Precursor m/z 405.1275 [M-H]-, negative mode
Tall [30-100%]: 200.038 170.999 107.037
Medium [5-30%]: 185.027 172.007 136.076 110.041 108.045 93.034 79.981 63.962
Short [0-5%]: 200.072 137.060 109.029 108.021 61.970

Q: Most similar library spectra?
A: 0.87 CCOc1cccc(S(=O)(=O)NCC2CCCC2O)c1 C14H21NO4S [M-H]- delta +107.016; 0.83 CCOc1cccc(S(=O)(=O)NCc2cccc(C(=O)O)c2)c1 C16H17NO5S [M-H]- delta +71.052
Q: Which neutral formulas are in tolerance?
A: C22H24ClFO4 (+0.2 ppm), C31H18O (-2.4 ppm), C16H22N8OS2 (-2.5 ppm), C20H23FN2O4S (-3.6 ppm); 85 CHNOPSFCl formulas within 5 ppm
Q: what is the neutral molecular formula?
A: C20H23FN2O4S
Q: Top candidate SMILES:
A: CCOc1cccc(S(=O)(=O)N2CCC(C(=O)Nc3ccc(F)cc3)CC2)c1
Q: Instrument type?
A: Orbitrap ID-X
Q: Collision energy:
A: NCE 60
